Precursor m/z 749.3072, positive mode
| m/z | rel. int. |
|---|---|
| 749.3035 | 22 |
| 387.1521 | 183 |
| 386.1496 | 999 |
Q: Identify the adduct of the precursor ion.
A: [2M+Na]+
Q: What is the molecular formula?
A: C21H21N3O3
Q: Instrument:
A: Bruker timsTOF Pro 2
Q: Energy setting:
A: stepped 20/40/60 eV
Q: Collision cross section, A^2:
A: 269.2
